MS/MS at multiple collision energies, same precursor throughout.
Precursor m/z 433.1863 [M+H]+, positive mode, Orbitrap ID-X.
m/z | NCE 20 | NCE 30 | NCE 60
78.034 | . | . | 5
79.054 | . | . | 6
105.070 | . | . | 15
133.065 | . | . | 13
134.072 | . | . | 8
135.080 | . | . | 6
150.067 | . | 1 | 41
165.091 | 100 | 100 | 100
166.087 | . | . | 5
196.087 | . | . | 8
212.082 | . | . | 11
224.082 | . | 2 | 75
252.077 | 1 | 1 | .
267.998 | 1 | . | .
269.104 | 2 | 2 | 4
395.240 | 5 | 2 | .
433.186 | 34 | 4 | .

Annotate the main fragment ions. 224.082 C13H10N3O+, 212.082 C12H10N3O+, 165.091 C10H13O2+, 150.067 C9H10O2+, 133.065 C9H9O+, 105.070 C8H9+
MolecularFormula: C24H24N4O4
Give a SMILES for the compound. COc1ccc(C(C)NC(=O)Cn2c(=O)n(-c3ccccc3)c3ncccc32)cc1OC
Assigned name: N-[1-(3,4-DIMETHOXYPHENYL)ETHYL]-2-{2-OXO-3-PHENYL-1H,2H,3H-IMIDAZO[4,5-B]PYRIDIN-1-YL}ACETAMIDE
